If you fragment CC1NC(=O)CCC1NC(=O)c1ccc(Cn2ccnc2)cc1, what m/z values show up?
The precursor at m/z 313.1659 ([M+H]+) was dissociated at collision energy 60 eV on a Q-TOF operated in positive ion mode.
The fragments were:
```text
77.040: 0.08
79.055: 0.08
84.045: 0.10
89.040: 0.14
90.047: 0.26
91.055: 1.00
103.055: 0.07
106.066: 0.71
110.060: 0.13
118.042: 0.11
119.049: 0.12
146.097: 0.10
```
